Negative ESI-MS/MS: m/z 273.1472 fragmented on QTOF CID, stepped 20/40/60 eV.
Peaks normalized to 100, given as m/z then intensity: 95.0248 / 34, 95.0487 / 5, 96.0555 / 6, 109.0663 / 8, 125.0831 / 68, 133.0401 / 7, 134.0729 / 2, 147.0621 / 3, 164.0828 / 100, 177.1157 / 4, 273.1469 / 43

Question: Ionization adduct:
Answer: [M-H]-
Question: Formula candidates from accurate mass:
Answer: C13H18N6O (+1.0 ppm), C18H20F2 (+4.3 ppm), C12H22N2O5 (+5.9 ppm), C7H20F2N6O3 (-7.4 ppm), C15H24F2S (-8.0 ppm); 14 CHNOPSFCl formulas within 10 ppm
Question: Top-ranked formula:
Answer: C13H18N6O
Question: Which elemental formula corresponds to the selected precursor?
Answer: C13H17N6O-
Question: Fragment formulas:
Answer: 164.0828 C8H10N3O-, 133.0401 C7H5N2O-, 125.0831 C5H9N4-, 96.0555 C4H6N3-, 95.0248 C4H3N2O-
Question: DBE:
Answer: 8
Question: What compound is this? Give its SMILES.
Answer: CCc1nc(CN2CCCC2c2ccc(O)nn2)n[nH]1
